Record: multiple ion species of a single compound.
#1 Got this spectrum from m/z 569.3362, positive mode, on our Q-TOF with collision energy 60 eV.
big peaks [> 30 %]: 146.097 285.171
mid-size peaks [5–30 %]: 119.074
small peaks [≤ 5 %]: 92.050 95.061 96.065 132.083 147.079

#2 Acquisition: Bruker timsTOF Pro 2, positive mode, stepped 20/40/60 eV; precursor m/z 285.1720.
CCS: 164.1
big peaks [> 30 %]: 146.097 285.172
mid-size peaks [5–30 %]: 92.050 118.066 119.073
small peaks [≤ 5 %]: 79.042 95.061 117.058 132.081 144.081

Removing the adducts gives 284.1645 from 569.3362 as [2M+H]+; 284.1647 from 285.1720 as [M+H]+.
Candidate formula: C16H20N4O
What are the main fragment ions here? from the [M+H]+ precursor, 146.097 C10H12N+; 144.081 C10H10N+; 119.073 C8H9N+; 118.066 C8H8N+; 92.050 C6H6N+
Structure, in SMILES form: O=C(NCCc1cn[nH]c1)C1(c2cccnc2)CCCC1
